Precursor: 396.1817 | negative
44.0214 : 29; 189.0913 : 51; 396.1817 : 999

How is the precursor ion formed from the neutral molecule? [M-H]-. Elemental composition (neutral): C23H27NO5. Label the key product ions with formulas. 189.0913 C12H13O2-. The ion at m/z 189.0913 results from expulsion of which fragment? C11H13NO3. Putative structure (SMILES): CCOC(=O)c1ccc(NC(=O)C2(c3ccc(OC)c(OC)c3)CCCC2)cc1. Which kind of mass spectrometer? Orbitrap ID-X. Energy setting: 20% (normalized).
